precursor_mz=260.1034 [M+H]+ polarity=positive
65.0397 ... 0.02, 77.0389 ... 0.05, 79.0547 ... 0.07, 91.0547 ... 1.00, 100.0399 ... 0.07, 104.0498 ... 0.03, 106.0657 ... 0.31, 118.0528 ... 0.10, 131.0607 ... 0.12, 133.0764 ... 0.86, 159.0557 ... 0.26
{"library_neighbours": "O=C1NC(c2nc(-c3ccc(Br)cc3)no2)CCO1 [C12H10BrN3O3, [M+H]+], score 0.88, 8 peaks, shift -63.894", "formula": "C13H13N3O3", "precursor_ion": "C13H14N3O3+", "groups": "carbamate, benzene ring", "smiles": "c1(-c2ccc(C)cc2)noc(C2CCOC(=O)N2)n1", "instrument": "Bruker timsTOF Pro 2", "collision_energy": "40 eV", "ccs": "229.8"}
